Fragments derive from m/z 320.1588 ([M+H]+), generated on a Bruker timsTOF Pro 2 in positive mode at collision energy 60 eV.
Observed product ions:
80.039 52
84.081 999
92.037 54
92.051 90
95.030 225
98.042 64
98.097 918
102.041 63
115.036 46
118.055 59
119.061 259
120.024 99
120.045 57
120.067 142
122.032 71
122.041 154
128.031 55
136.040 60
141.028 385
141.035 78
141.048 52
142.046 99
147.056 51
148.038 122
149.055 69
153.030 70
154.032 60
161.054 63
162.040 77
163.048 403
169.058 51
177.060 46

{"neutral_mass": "319.1508", "precursor_ion": "C14H21F3N3O2+", "fragments": "163.048 C6H6F3N2+, 162.040 C6H5F3N2+, 148.038 C8H6NO2+, 120.067 C7H8N2+, 120.045 C7H6NO+, 119.061 C7H7N2+, 98.097 C6H12N+, 84.081 C5H10N+", "formula": "C14H20F3N3O2", "rdbe": "5", "smiles": "O=C(Cn1cc(CCCO)c(C(F)(F)F)n1)N1CCCCC1", "name": "2-[4-(3-hydroxypropyl)-3-(trifluoromethyl)-1H-pyrazol-1-yl]-1-(piperidin-1-yl)ethan-1-one"}
